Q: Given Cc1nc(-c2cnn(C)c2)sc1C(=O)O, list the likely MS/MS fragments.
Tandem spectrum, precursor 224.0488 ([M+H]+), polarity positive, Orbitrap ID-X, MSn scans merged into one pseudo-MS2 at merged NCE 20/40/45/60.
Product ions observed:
42.034[4]; 44.979[10]; 69.987[2]; 70.995[6]; 72.003[12]; 73.011[7]; 87.998[2]; 108.055[3]; 112.021[13]; 124.021[9]; 138.025[4]; 139.032[17]; 156.011[15]; 168.011[31]; 180.059[3]; 182.014[3]; 183.022[23]; 197.038[3]; 209.026[2]; 224.049[100]
